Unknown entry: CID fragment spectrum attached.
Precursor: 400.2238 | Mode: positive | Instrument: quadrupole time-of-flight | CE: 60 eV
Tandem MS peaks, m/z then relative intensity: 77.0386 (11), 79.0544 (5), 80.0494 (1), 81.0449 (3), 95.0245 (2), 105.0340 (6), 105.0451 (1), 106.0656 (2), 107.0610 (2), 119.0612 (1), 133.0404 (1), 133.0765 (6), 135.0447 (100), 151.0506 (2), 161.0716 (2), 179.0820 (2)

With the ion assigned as [M+H]+, the free molecule has mass 400.2238 - 1.0073 = 399.2165.
Formula: C22H29N3O4, +1.8 ppm, RDBE 10 (one of 64 candidates at 10 ppm).
Which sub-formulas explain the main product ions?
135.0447 C8H7O2+, loss of C14H23N3O2; methylenedioxybenzyl or methoxybenzoyl
133.0765 C8H9N2+, loss of C14H21NO4
105.0340 C7H5O+, loss of C15H25N3O3
81.0449 C4H5N2+, loss of C18H25NO4
79.0544 C6H7+, loss of C16H23N3O4
77.0386 C6H5+, loss of C16H25N3O4; phenyl
Which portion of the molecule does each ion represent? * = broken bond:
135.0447 *Cc1ccc2c(c1)OCO2
Note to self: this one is CCN(Cc1ccc2c(c1)OCO2)C(=O)C1CCCOC1c1ccnn1C(C)C, C22H29N3O4.
